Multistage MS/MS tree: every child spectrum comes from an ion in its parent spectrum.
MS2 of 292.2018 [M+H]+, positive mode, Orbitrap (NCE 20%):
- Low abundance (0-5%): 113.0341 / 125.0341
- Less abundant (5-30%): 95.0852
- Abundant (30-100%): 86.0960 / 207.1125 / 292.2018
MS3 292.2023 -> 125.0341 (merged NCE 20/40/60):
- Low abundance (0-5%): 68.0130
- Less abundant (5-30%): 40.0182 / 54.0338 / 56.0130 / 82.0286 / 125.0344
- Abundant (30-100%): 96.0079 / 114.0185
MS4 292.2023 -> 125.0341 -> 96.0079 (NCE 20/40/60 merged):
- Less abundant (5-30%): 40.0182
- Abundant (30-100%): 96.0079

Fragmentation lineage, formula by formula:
C16H26N3O2+ -(C11H21N)-> C5H5N2O2+ -(CH3N)-> C4H2NO2+
Formula	C16H25N3O2
Smiles	O=C(NCC1(N2CCCCC2)CCCCC1)c1ccon1
